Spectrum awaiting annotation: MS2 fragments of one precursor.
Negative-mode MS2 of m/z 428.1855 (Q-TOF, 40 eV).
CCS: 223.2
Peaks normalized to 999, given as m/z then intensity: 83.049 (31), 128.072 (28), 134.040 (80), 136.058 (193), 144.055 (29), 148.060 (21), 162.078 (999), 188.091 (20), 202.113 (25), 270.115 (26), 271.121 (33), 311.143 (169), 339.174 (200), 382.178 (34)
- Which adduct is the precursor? [M+HCOO]-
- What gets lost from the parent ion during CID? CH2O2 (formic acid from the adduct) to 382.178
- Give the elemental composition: C19H22FN7O
- Any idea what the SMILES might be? Cc1nc(N2CCN(C(C(N)=O)c3ccc(F)cc3)CC2)c2cnn(C)c2n1
- Identify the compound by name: 2-(4-{1,6-dimethyl-1H-pyrazolo[3,4-d]pyrimidin-4-yl}piperazin-1-yl)-2-(4-fluorophenyl)acetamide
